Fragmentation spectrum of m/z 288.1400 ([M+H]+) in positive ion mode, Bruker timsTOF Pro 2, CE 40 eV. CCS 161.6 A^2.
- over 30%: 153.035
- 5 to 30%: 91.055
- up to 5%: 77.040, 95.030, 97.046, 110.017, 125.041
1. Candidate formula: C17H18FNO2
2. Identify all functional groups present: amide, methoxy, benzene ring, aryl fluoride
3. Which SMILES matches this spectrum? COc1ccc(C(=O)NCCCc2ccccc2)c(F)c1
